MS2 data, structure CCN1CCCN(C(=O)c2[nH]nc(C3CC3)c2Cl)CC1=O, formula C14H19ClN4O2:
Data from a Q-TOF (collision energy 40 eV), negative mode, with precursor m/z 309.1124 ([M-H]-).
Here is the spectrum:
190.062|100,223.016|61,188.046|47,141.023|37,273.136|35,168.009|35,175.051|13,187.037|12
